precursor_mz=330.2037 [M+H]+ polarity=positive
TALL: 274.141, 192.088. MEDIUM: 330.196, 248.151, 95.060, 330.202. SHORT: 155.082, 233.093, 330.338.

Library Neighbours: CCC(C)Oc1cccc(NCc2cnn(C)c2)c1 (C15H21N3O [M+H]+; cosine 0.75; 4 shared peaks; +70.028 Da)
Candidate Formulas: C16H23N7O (0.0 ppm), C21H25F2N (+2.8 ppm), C15H27F4NO2 (-4.2 ppm); 11 CHNOPSFCl formulas within 5 ppm
Formula: C16H23N7O
Smiles: COc1nc(N(C)Cc2cnn(C)c2)nc2c1cnn2C(C)(C)C
Instrument: Orbitrap ID-X
Collision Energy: NCE 20
